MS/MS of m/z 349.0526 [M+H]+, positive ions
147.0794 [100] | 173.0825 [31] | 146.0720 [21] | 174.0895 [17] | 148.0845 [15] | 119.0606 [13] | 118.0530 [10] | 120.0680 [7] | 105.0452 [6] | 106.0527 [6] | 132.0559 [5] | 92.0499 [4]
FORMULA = C15H13ClN4O2S
SMILES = Cn1cnc(-c2cccc(NS(=O)(=O)c3ccccc3Cl)c2)n1
INSTRUMENT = Bruker timsTOF Pro 2
COLLISION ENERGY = 60 eV
CCS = 182.0
